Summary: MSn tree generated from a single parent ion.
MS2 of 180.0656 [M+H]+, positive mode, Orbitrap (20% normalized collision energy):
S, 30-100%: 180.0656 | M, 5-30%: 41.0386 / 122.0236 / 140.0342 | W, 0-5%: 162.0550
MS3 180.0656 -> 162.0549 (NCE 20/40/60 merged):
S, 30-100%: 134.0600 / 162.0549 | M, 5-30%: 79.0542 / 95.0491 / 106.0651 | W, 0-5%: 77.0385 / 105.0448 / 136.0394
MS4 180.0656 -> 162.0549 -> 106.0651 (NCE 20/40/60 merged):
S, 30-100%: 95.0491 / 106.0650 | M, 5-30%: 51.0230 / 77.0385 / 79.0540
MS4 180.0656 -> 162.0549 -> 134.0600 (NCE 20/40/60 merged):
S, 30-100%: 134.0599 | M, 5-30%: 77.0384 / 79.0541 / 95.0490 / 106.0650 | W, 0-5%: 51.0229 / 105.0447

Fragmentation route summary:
C9H10NO3+ -(H2O)-> C9H8NO2+ -(C2O2)-> C7H8N+
C9H10NO3+ -(H2O)-> C9H8NO2+ -(CO)-> C8H8NO+
{"formula": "C9H9NO3", "smiles": "O=C(O)c1ccc(=O)n(C2CC2)c1", "name": "1-cyclopropyl-6-oxo-1,6-dihydropyridine-3-carboxylic acid"}
